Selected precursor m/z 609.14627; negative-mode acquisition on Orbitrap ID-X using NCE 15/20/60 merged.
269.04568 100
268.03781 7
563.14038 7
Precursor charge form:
[M+HCOO]-
What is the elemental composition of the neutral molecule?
C26H28O14
Give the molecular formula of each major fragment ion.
563.14038 C26H27O14-, 269.04568 C15H9O5-, 268.03781 C15H8O5-
Give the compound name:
apiin
Resolved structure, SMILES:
O=c1cc(-c2ccc(O)cc2)oc2cc(OC3OC(CO)C(O)C(O)C3OC3OCC(O)(CO)C3O)cc(O)c12
Reported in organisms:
Petroselinum crispum, Linum salsoloides, Limonium axillare, Lens culinaris and 1 more
